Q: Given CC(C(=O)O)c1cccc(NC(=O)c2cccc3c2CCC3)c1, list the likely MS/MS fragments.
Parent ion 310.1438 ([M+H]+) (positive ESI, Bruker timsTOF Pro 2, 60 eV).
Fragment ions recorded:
weak [<5%] at m/z 77.039 [C6H5+], 103.055 [C8H7+], 128.050 [C9H6N+], 143.050 [C10H7O+].
medium [5-30%] at m/z 145.065 [C10H9O+].
strong [>30%] at m/z 91.055 [C7H7+], 115.055 [C9H7+], 117.070 [C9H9+].
